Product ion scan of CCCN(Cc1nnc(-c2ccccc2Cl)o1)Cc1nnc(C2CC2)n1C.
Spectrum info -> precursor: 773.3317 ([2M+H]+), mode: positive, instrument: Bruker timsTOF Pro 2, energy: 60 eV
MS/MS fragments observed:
DOMINANT (>30%): m/z 264.091 [C13H15ClN3O+], 136.087 [C7H10N3+], 207.161 [C11H19N4+]
INTERMEDIATE (5-30%): m/z 387.169 [C19H24ClN6O+], 193.017 [C9H6ClN2O+]
MINOR (<5%): m/z 99.056, 181.017 [C8H6ClN2O+], 208.158, 124.088 [C6H10N3+]
Collision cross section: 267.4
